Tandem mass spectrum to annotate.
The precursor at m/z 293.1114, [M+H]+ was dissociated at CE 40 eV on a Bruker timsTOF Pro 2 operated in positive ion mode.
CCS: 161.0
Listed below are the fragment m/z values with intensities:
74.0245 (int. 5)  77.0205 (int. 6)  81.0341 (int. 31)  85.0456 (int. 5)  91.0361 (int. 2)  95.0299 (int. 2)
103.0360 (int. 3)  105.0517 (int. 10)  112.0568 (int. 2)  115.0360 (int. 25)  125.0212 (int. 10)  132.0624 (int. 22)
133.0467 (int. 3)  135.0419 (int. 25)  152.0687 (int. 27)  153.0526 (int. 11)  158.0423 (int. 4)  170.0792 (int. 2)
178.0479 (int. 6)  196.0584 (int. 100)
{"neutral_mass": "292.1035", "fragments": "196.0584 C7H9F3NO2+; 152.0687 C6H9F3N+; 135.0419 C6H6F3+", "formula": "C12H15F3N2O3", "smiles": "O=C(NCc1ccco1)N1CCC(O)(C(F)(F)F)CC1", "name": "N-[(furan-2-yl)methyl]-4-hydroxy-4-(trifluoromethyl)piperidine-1-carboxamide"}
